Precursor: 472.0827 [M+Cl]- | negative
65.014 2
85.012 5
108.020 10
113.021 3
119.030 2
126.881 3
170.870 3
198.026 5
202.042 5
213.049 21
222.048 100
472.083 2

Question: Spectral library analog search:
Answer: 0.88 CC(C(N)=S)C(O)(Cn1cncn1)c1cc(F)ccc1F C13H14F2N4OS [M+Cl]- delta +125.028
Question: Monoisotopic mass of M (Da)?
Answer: 437.1122
Question: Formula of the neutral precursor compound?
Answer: C22H17F2N5OS
Question: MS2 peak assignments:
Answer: 202.042 C10H5FN3O-; 108.020 C4H2N3O-
Question: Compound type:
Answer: Benzene and substituted derivatives / Phenylpropanes
Question: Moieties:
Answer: alcohol, nitrile, benzene ring, thiazole, aryl fluoride
Question: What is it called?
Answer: Isavuconazole
Question: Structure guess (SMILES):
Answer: CC(c1nc(-c2ccc(C#N)cc2)cs1)C(O)(Cn1cncn1)c1cc(F)ccc1F
Question: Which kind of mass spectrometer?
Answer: Orbitrap ID-X
Question: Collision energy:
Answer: stepped or merged NCE 15/20/60
